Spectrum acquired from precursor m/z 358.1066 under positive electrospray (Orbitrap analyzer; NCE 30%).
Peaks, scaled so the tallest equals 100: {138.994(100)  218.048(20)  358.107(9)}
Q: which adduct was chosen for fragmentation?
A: [M+H]+
Q: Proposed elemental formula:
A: C17H16ClN5O2
Q: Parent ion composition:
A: C17H17ClN5O2+
Q: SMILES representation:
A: Cc1cc(NC(=O)c2ccccc2Cl)n(-c2nc(=O)c(C)c(C)[nH]2)n1
